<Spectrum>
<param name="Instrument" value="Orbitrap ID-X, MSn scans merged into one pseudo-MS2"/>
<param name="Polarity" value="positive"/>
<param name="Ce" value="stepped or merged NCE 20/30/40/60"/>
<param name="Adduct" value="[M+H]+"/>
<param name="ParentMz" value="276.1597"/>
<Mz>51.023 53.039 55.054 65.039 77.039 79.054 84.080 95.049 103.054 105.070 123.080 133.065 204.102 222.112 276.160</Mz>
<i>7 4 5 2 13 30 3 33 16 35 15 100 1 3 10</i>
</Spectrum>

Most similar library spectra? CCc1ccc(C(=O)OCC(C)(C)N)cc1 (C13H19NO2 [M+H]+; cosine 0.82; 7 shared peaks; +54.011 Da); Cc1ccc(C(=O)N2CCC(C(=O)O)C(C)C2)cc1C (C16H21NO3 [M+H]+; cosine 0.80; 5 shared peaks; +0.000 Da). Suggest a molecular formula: C16H21NO3. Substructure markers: 77.039 = phenyl. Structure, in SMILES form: Cc1ccc(C(=O)N(CCC(=O)O)CC2CC2)cc1C.
